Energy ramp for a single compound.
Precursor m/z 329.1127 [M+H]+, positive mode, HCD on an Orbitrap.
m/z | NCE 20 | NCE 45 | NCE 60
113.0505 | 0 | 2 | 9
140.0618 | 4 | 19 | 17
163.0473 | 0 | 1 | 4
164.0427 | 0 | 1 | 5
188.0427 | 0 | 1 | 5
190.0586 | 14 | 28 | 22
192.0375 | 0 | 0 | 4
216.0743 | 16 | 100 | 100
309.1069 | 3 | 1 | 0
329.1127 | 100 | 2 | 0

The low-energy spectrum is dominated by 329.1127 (C13H13F4N6+), the high-energy spectrum by 216.0743 (C9H9F3N3+).
Question: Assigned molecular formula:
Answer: C13H12F4N6
Question: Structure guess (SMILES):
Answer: c1cc(C(F)(F)F)nnc1N1CCN(c2ncncc2F)CC1
